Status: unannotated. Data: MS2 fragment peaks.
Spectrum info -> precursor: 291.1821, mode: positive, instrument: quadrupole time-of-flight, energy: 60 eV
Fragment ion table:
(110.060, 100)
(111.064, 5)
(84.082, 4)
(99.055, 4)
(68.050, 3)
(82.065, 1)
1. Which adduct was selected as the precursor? [M+H]+
2. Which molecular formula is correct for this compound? C15H22N4O2
3. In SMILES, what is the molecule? Cc1nc(C)c(CNC2CCCC2Oc2cnn(C)c2)o1
